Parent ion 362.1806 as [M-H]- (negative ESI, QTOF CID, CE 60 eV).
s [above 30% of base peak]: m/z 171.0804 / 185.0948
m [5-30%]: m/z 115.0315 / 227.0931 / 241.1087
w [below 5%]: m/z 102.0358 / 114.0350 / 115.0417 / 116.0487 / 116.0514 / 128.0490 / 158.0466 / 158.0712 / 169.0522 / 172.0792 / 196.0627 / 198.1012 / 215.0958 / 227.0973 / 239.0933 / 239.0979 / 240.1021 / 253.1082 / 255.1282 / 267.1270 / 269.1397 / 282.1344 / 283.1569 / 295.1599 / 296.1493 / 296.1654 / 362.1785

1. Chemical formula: C18H23F2N5O
2. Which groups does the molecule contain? amide; tertiary amine; benzene ring
3. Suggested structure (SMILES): CCc1nc(-c2ccc(C(=O)N3CCCN(CC(F)F)CC3)cc2)n[nH]1
